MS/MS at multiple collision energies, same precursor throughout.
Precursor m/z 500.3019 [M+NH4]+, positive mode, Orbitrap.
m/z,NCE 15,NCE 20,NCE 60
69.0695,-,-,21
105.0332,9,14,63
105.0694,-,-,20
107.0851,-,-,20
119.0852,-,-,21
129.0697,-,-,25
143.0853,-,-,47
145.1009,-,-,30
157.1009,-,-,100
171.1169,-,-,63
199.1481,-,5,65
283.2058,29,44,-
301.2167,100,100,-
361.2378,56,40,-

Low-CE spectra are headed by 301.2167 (C20H29O2+); high-CE spectra are headed by 157.1009 (C12H13+).
FRAGMENTS	361.2378 C22H33O4+; 301.2167 C20H29O2+; 283.2058 C20H27O+; 199.1481 C15H19+; 171.1169 C13H15+; 157.1009 C12H13+; 145.1009 C11H13+; 143.0853 C11H11+
FORMULA	C29H38O6
CLASS	Lipids and lipid-like molecules > Prenol lipids > Diterpenoids
SMILES	CC(=O)OC1C(OC(=O)c2ccccc2)C2C(C)(C)CC(=O)CC2(C)C23CCC(C)(C2)C(O)CC13
